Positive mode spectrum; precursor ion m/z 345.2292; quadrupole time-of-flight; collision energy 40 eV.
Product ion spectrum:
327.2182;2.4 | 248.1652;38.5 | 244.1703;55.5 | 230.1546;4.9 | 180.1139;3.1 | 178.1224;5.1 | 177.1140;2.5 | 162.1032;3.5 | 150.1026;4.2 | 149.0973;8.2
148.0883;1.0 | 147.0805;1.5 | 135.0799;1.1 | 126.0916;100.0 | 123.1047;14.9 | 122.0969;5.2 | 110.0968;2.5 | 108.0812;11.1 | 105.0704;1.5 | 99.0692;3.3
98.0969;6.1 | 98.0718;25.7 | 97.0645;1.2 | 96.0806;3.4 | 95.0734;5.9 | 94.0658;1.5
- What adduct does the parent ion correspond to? [M+H]+
- Assigned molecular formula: C19H28N4O2
- Predicted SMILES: Cc1ccc(C)c(OCCN2CCCC(O)(Cc3nncn3C)C2)c1
- Known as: 1-[2-(2,5-dimethylphenoxy)ethyl]-3-[(4-methyl-4H-1,2,4-triazol-3-yl)methyl]piperidin-3-ol
